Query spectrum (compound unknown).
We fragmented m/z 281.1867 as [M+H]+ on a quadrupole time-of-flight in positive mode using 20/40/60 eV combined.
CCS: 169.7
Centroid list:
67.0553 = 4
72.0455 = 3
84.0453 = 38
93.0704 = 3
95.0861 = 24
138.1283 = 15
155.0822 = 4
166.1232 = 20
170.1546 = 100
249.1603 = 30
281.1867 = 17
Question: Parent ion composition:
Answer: C15H25N2O3+
Question: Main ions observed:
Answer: 249.1603 C14H21N2O2+, 170.1546 C10H20NO+, 166.1232 C10H16NO+, 155.0822 C7H11N2O2+, 138.1283 C9H16N+, 95.0861 C7H11+, 84.0453 C4H6NO+, 67.0553 C5H7+
Question: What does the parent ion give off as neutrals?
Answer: CH4O (methanol) to 249.1603
Question: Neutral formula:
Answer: C15H24N2O3
Question: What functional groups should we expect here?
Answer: amide; lactam; methoxy
Question: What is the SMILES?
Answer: COCCN(CC1CC=CCC1)C(=O)C1CCC(=O)N1
